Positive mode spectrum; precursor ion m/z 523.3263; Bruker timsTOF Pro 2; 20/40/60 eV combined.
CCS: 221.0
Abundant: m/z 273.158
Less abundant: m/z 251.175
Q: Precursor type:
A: [2M+Na]+
Q: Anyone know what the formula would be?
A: C14H22N2O2
Q: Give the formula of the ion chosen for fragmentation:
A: C28H44N4NaO4+
